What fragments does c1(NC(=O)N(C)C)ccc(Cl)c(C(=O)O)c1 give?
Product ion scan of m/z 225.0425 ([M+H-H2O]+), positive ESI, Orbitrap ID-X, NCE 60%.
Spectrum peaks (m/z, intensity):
72.0440:50 C3H6NO+
96.9835:46
121.9878:46
122.9991:74 C7H4Cl+
123.9944:1000 C6H3ClN+
137.0113:146
138.9940:83 C7H4ClO+
142.0051:102 C6H5ClNO+
